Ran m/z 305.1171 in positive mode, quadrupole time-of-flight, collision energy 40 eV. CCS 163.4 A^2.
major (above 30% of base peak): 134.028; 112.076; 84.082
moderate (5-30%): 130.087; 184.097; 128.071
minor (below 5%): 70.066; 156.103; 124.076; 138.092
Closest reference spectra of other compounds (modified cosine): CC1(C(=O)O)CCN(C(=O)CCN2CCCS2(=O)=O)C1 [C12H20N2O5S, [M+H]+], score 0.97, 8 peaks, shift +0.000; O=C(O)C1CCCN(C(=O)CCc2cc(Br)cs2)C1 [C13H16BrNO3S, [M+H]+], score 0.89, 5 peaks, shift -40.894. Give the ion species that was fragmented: [M+H]+. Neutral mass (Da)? 304.1093. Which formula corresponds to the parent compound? C12H20N2O5S. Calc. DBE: 4. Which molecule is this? 1-[3-(1,1-dioxo-1lambda6,2-thiazolidin-2-yl)propanoyl]piperidine-3-carboxylic acid. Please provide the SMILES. O=C(O)C1CCCN(C(=O)CCN2CCCS2(=O)=O)C1.
